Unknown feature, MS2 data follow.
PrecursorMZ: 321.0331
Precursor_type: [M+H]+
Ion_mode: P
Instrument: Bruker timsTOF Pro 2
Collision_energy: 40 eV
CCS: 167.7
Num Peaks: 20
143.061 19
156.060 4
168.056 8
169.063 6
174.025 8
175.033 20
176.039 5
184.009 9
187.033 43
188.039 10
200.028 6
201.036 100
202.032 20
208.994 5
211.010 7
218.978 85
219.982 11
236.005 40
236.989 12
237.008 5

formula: C12H9ClN6OS
groups: amide; pyridine; thiophene; aryl chloride
smiles: c1cc(-c2ncccc2NC(=O)Cn2cnnn2)sc1Cl
